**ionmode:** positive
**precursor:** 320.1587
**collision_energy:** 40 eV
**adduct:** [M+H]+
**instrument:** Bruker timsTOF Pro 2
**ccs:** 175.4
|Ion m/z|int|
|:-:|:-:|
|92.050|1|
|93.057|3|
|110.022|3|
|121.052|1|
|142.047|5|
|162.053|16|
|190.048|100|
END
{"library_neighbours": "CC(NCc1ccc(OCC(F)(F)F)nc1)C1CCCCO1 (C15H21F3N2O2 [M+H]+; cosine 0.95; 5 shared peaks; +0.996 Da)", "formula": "C14H20F3N3O2", "precursor_ion": "C14H21F3N3O2+", "smiles": "CC(C)NC(=O)CN(C)Cc1ccc(OCC(F)(F)F)nc1"}
